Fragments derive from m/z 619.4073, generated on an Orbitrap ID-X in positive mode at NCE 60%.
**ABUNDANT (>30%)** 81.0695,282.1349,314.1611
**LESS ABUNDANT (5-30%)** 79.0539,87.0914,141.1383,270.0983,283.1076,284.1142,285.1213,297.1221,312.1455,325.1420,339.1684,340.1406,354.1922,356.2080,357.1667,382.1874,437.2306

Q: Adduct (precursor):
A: [M+H]+
Q: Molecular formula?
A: C34H50N8O3
Q: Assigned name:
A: Volasertib
Q: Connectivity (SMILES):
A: C1CC1CN1CCN(C2CCC(NC(=O)c3ccc(Nc4ncc5c(n4)N(C(C)C)C(CC)C(=O)N5C)c(OC)c3)CC2)CC1
